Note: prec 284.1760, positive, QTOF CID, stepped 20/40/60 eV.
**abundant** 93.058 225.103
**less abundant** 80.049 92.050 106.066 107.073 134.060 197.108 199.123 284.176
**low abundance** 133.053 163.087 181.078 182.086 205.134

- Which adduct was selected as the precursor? [M+H]+
- Which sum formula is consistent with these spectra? C17H21N3O
- functional_groups: amide, aniline nitrogen, benzene ring, pyridine
- Which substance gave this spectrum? 2-methyl-N-(propan-2-yl)-4-{[(pyridin-4-yl)methyl]amino}benzamide
- Annotation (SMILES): Cc1cc(NCc2ccncc2)ccc1C(=O)NC(C)C
